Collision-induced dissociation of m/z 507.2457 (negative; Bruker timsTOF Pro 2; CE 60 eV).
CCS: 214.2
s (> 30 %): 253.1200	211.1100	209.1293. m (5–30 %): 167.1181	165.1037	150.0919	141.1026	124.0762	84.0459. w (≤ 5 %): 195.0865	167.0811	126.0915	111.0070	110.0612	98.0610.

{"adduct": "[2M-H]-", "formula": "C12H18N2O4", "fragments": "253.1200 C12H17N2O4-; 211.1100 C10H15N2O3-; 209.1293 C11H17N2O2-; 167.1181 C9H15N2O-; 150.0919 C9H12NO-", "smiles": "CC(=O)NC1CCCN(C(=O)C2CC2C(=O)O)C1", "name": "2-(3-acetamidopiperidine-1-carbonyl)cyclopropane-1-carboxylic acid"}
